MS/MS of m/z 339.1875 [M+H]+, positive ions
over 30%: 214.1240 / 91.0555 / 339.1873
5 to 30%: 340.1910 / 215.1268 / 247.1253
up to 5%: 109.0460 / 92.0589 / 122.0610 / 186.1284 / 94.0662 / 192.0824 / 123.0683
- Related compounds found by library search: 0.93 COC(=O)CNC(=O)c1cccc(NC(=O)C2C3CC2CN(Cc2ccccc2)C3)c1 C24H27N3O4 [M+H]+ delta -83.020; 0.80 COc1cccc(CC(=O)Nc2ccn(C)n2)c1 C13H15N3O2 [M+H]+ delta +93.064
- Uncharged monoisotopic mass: 338.1794
- Formula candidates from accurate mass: C21H23FN2O (+2.3 ppm), C20H28ClFO (-3.1 ppm), C17H32Cl2O2 (+6.8 ppm); 34 CHNOPSFCl formulas within 10 ppm
- Determine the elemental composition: C21H23FN2O
- Fragment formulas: 247.1253 C14H16FN2O+; 214.1240 C14H16NO+; 109.0460 C7H6F+
- Losses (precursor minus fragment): C7H8 (toluene) to 247.1253
- Report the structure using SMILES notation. c1c(F)cccc1CNC(=O)C1C2CC1CN(Cc1ccccc1)C2
- State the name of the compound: 3-benzyl-N-[(3-fluorophenyl)methyl]-3-azabicyclo[3.1.1]heptane-6-carboxamide
- MS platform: Bruker timsTOF Pro 2
- Which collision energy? 20/40/60 eV combined
- CCS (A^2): 183.8
